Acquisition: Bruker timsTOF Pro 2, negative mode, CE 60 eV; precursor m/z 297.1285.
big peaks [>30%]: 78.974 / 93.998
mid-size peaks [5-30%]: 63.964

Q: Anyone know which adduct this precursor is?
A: [M-H]-
Q: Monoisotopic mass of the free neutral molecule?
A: 298.1351
Q: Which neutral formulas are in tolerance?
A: C12H16F2N6O (+1.4 ppm), C11H23FN2O4S (-1.6 ppm), C14H22N2O3S (+2.2 ppm), C9H17F3N6O2 (-2.5 ppm), C11H21ClF2N4O (-4.8 ppm); 31 CHNOPSFCl formulas within 10 ppm
Q: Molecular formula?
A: C14H22N2O3S
Q: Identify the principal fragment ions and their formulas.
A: 93.998 CH4NO2S-, 78.974 HNO2S-, 63.964 O2S-
Q: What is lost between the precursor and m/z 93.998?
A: C13H17NO
Q: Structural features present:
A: amide, sulfonamide, benzene ring
Q: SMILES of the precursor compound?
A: c1cc(C(C)(C)C)ccc1C(=O)NCCNS(C)(=O)=O
